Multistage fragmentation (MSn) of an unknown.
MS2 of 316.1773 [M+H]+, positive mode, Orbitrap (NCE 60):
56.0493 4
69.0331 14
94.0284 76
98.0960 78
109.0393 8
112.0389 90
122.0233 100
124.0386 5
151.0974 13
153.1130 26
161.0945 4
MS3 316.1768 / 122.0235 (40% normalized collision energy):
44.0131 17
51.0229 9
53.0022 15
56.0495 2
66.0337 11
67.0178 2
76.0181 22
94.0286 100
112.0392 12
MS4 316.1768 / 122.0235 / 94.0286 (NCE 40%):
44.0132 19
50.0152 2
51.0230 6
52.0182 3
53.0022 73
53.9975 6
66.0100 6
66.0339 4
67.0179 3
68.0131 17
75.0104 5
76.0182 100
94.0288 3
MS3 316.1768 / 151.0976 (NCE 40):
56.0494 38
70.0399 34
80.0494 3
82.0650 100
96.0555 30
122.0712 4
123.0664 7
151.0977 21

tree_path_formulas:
C16H22N5O2+, minus C10H18N4 gives C6H4NO2+, minus CO gives C5H4NO+
C16H22N5O2+, minus C9H11NO2 gives C7H11N4+
What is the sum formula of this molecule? C16H21N5O2
Can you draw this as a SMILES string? CC(C)n1cnnc1C1CCN(C(=O)c2cncc(O)c2)CC1
